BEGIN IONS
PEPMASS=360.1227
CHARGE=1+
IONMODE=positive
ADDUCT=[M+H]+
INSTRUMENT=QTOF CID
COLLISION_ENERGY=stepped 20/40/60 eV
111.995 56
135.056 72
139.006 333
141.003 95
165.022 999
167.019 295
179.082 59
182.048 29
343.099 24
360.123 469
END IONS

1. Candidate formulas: C17H18ClN5O2 (+1.5 ppm), C15H23ClN3O3P (-3.2 ppm), C11H23Cl2N5O4 (+7.6 ppm); 88 CHNOPSFCl formulas within 10 ppm
2. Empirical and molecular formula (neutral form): C17H18ClN5O2
3. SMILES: CC1Cc2c(C(=O)NCc3cn4cc(Cl)ccc4n3)n[nH]c2C(C)O1
